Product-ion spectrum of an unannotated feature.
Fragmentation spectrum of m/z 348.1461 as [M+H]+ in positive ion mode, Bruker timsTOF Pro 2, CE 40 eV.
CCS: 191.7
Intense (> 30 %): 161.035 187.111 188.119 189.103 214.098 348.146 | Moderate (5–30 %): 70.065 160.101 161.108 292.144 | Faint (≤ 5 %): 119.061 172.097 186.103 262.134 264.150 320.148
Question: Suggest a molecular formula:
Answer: C19H17N5O2
Question: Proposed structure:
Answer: Cc1ncn(-c2ccc(NC(=O)c3cn[nH]c3-c3ccco3)cc2)c1C
